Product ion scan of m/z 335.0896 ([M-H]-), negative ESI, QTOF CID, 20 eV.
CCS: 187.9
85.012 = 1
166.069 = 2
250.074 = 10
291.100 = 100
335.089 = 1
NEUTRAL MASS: 336.0966
FORMULA: C16H20N2O2S2
PRECURSOR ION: C16H19N2O2S2-
SMILES: Cc1nc(C2CCCN(Cc3ccc(C(=O)O)s3)C2)sc1C
